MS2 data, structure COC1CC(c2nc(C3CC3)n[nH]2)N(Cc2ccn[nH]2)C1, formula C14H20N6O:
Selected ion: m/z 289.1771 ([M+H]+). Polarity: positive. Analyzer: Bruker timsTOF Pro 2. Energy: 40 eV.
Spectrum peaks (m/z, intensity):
68.0501 | 4 [C4H6N+] / 81.0453 | 100 [C4H5N2+] / 100.0763 | 45 [C5H10NO+]
110.0721 | 27 [C5H8N3+] / 122.0721 | 4 [C6H8N3+] / 136.0879 | 5 [C7H10N3+]
148.0880 | 67 [C8H10N3+] / 160.0880 | 12 [C9H10N3+] / 177.1146 | 5 [C9H13N4+]
180.1141 | 62 [C9H14N3O+]
Collision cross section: 168.5
